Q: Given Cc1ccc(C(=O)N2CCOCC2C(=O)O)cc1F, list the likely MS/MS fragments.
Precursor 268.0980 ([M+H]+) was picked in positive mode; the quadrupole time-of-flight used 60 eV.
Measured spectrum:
+++ (30-100%): [83.0301, 109.0457 [C7H6F+]]
++ (5-30%): [137.0405 [C8H6FO+]]
+ (0-5%): [89.0389 [C7H5+]]
CCS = 157.1
